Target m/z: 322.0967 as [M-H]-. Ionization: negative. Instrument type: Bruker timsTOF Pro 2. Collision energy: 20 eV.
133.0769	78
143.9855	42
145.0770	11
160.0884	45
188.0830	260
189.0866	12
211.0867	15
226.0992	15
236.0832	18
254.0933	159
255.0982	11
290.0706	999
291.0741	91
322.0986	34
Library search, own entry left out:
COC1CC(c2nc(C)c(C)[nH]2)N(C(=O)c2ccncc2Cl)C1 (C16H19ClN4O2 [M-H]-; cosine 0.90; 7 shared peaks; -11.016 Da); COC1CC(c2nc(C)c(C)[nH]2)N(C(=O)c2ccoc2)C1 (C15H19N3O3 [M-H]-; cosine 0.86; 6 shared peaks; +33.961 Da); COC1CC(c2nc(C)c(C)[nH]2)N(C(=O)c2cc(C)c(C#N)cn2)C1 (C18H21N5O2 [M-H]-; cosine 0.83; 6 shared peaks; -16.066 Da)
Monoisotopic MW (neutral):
323.1037
Which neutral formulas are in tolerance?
C12H21NO7S (+0.3 ppm), C15H18ClN3O3 (+1.0 ppm), C11H19FN3O5P (-2.0 ppm), C11H16F3N5OS (+3.7 ppm), C12H18FNO8 (+7.2 ppm); 55 CHNOPSFCl formulas within 10 ppm
Best-fit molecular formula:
C15H18ClN3O3
Report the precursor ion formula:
C15H17ClN3O3-
Detected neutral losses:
CH4O (methanol) to 290.0706
SMILES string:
COC1CC(c2nc(C)c(C)[nH]2)N(C(=O)c2ccc(Cl)o2)C1
